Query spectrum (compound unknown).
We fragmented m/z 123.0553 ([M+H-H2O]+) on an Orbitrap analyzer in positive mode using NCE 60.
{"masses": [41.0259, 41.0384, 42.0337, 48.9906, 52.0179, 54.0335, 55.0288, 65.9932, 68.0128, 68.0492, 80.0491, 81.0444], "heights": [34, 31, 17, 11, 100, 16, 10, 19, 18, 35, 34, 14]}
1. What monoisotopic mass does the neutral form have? 140.0586
2. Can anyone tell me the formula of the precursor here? C6H7N2O+
3. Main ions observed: 81.0444 C4H5N2+, 80.0491 C5H6N+, 52.0179 C3H2N+
4. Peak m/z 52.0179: C3H2N+
5. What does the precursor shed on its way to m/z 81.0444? C2H2O
6. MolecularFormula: C6H8N2O2
7. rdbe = 4
8. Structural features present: carboxylic acid, imidazole
9. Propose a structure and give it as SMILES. C(=O)(O)c1cnc(CC)[nH]1
10. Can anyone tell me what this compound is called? 2-Ethyl-1H-imidazole-4-carboxylic acid
